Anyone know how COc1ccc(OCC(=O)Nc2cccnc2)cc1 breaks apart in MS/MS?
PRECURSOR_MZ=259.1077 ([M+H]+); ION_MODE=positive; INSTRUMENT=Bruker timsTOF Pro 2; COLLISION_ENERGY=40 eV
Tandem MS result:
67.043:2 93.058:4 94.053:23[C5H6N2+] 107.061:11[C6H7N2+] 121.040:4[C6H5N2O+] 135.056:100[C7H7N2O+]
